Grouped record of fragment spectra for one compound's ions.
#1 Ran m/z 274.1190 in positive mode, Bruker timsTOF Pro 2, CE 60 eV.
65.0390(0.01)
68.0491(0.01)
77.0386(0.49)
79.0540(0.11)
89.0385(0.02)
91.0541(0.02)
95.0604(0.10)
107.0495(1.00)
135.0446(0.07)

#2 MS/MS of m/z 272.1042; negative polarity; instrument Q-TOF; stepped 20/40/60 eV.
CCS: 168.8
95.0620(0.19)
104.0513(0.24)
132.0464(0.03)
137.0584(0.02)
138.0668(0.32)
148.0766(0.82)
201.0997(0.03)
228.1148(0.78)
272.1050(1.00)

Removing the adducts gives 273.1117 from 274.1190 as [M+H]+, 273.1115 from 272.1042 as [M-H]-.
Question: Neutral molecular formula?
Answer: C14H15N3O3
Question: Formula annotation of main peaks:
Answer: from the [M-H]- precursor, 228.1148 C13H14N3O-, 148.0766 C9H10NO-, 138.0668 C6H8N3O-, 104.0513 C7H6N-, 95.0620 C5H7N2-
Question: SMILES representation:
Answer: Cc1cnn(CC(=O)NCc2ccc(C(=O)O)cc2)c1
Question: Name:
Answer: 4-{[2-(4-methyl-1H-pyrazol-1-yl)acetamido]methyl}benzoic acid
